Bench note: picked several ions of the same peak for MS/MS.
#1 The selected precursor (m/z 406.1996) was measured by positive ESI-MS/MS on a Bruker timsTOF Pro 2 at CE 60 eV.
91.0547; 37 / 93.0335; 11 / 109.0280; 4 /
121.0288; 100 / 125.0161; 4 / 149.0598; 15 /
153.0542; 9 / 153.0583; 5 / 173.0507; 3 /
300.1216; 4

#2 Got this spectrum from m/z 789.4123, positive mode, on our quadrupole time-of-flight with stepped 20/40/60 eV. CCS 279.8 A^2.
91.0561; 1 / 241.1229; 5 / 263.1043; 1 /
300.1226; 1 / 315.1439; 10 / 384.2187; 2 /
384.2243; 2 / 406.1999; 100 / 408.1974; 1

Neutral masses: 383.2104 from 406.1996 as [M+Na]+, 383.2115 from 789.4123 as [2M+Na]+.
{"formula": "C23H29NO4", "fragments": "from the [M+Na]+ precursor, 300.1216 C15H19NNaO4+; 149.0598 C9H9O2+; 121.0288 C7H5O2+; 93.0335 C6H5O+; 91.0547 C7H7+", "name": "N-{1-[4-(benzyloxy)-3-methoxyphenyl]ethyl}-2-(oxan-2-yl)acetamide", "smiles": "COc1cc(C(C)NC(=O)CC2CCCCO2)ccc1OCc1ccccc1"}
